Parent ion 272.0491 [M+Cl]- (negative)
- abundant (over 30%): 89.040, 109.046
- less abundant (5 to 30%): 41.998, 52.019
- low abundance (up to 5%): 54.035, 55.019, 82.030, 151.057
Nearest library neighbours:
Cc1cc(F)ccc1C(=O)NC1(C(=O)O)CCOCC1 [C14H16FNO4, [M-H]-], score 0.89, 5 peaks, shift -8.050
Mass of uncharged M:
237.0801
Formulas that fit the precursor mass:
C9H17Cl2N3 (-1.1 ppm), C12H12FNO3 (-1.8 ppm), C15H11NO2 (+3.0 ppm), C7H12F5NO2 (+3.7 ppm); 8 CHNOPSFCl formulas within 5 ppm
MolecularFormula:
C12H12FNO3
What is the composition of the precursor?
C12H12ClFNO3-
Fragment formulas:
109.046 C7H6F-, 89.040 C7H5-, 82.030 C4H4NO-, 52.019 C3H2N-, 41.998 CNO-
Anyone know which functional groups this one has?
carboxylic acid, amide, benzene ring, aryl fluoride
Annotation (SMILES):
Cc1cc(F)cc(C(=O)NC2(C(=O)O)CC2)c1
Instrument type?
Orbitrap ID-X
Collision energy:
60% (normalized)
